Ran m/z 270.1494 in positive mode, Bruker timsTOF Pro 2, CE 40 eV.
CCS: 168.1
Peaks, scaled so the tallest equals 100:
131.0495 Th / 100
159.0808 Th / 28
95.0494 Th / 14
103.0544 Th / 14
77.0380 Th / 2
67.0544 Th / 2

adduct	[M+H-NH3]+
candidate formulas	C17H22N2O2 (+1.9 ppm), C14H23FN2O3 (-2.1 ppm), C11H24F2N2O4 (-6.1 ppm); 16 CHNOPSFCl formulas within 10 ppm
formula	C17H22N2O2
smiles	NC(=O)C1CCCC1NC(=O)c1ccc(C2CCC2)cc1
